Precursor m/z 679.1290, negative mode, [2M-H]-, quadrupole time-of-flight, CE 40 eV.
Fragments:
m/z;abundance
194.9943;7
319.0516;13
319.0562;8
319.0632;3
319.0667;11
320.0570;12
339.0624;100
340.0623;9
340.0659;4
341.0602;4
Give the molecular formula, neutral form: C15H14F2N2O3S.
